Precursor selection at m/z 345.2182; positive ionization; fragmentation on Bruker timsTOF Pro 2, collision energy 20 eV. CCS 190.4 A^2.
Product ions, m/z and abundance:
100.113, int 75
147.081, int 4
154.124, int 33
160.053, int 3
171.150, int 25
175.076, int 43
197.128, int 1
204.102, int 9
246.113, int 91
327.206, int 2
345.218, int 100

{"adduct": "[M+H]+", "neutral_mass": "344.2100", "candidate_formulas": "C10H29FN8O2S (-2.6 ppm), C19H33ClO3 (-2.6 ppm), C20H28N2O3 (+2.7 ppm), C14H30F2N2O5 (-3.9 ppm), C25H28O (-9.0 ppm); 27 CHNOPSFCl formulas within 10 ppm", "formula": "C20H28N2O3", "fragments": "246.113 C14H16NO3+; 204.102 C12H14NO2+; 175.076 C11H11O2+; 171.150 C9H19N2O+; 160.053 C10H8O2+; 154.124 C9H16NO+; 147.081 C10H11O+; 100.113 C6H14N+", "smiles": "COc1ccccc1C1CC1C(=O)NCCC(=O)N1CCCCCC1"}
